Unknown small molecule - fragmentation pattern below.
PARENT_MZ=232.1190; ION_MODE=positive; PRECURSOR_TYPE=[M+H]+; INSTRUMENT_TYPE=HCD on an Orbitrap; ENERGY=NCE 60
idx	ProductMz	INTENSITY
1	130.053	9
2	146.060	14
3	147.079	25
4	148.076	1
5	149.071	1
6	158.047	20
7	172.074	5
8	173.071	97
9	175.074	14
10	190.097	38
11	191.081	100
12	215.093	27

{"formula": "C11H13N5O", "name": "MPO-IN-28", "smiles": "COc1ccc2c(C)nc(N=C(N)N)nc2c1"}
